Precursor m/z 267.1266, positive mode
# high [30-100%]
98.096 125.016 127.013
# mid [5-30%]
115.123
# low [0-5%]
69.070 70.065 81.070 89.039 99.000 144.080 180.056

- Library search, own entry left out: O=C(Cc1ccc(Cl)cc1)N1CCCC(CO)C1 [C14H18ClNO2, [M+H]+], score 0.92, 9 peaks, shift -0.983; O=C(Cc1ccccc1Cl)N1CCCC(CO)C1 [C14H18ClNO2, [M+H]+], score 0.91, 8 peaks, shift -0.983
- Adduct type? [M+H]+
- Neutral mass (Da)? 266.1186
- Which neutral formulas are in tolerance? C9H16F2N4O3 (+1.0 ppm), C14H19ClN2O (+2.8 ppm), C7H16ClFN8 (+8.5 ppm); 19 CHNOPSFCl formulas within 10 ppm
- Molecular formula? C14H19ClN2O
- Any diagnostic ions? 125.016 = chlorobenzyl
- Substructure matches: amide; primary amine; benzene ring; piperidine; aryl chloride
- Please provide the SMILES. NCC1CCCN(C(=O)Cc2cccc(Cl)c2)C1
- Title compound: 1-[3-(aminomethyl)piperidin-1-yl]-2-(3-chlorophenyl)ethan-1-one
- Which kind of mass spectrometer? Bruker timsTOF Pro 2
- Which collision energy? 40 eV
- CCS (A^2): 159.8
